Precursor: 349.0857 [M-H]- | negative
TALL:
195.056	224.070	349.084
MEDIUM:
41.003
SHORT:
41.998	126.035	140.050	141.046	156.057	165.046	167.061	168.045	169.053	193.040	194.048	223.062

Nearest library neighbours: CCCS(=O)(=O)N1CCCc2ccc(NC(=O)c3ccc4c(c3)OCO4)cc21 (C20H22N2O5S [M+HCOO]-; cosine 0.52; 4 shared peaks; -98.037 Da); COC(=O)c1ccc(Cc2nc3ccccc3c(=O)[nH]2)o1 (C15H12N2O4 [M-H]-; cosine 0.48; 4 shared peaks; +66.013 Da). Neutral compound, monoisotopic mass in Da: 350.0934. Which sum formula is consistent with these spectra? C19H15ClN4O. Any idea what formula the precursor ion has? C19H14ClN4O-. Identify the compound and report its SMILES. Nc1n[nH]c2cc(-c3ccc(=O)n(Cc4cccc(Cl)c4)c3)ccc12. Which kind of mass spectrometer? Orbitrap ID-X, MSn scans merged into one pseudo-MS2. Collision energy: NCE 20/30/40/45/60 merged.
